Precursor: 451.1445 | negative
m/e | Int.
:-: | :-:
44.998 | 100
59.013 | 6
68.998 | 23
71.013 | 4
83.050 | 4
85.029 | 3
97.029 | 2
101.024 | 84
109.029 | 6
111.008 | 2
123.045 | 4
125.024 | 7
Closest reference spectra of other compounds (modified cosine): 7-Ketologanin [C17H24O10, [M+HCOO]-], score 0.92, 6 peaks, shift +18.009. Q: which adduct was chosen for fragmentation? [M+HCOO]-. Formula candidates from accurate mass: C14H26N6O4S2 (+1.5 ppm), C17H25F3N4S2 (-2.4 ppm), C17H26O11 (-3.0 ppm), C15H24F5N2O3P (+4.5 ppm); 79 CHNOPSFCl formulas within 5 ppm. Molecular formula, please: C17H26O11. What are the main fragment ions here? 125.024 C6H5O3-; 123.045 C7H7O2-; 109.029 C6H5O2-; 101.024 C4H5O3-; 71.013 C3H3O2-; 68.998 C3HO2-; 59.013 C2H3O2-; 44.998 CHO2-. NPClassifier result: Terpenoids / Monoterpenoids / Iridoids monoterpenoids. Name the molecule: Shanzhiside methyl ester. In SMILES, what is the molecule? COC(=O)C1=COC(OC2OC(CO)C(O)C(O)C2O)C2C1C(O)CC2(C)O. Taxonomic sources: Barleria lupulina, Lamium amplexicaule, Phlomoides rotata and 35 more. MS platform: Orbitrap ID-X. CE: NCE 60.
